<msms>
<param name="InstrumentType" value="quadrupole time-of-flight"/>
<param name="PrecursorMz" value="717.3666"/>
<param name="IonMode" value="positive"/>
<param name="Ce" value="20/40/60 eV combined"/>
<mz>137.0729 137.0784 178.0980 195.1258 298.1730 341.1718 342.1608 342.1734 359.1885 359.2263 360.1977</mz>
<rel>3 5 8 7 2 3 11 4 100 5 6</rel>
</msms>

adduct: [2M+H]+
formula: C19H23FN4O2
fragments: 342.1608 C19H21FN3O2+; 178.0980 C9H12N3O+
groups: amide; benzene ring; piperidine; imidazole; aryl fluoride
smiles: CC(Cc1ccccc1F)C(=O)N1CCC(c2nc(C(N)=O)c[nH]2)CC1
